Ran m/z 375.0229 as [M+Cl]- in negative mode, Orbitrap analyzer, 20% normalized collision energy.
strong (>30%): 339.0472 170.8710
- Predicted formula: C13H17BrN4O2
- Which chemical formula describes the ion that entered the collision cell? C13H17BrClN4O2-
- Note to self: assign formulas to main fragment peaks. 339.0472 C13H16BrN4O2-
- Translate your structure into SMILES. CCOc1cc(CNc2ncn[nH]2)cc(Br)c1OCC
- What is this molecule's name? N-(3-bromo-4,5-diethoxybenzyl)-1H-1,2,4-triazol-3-amine
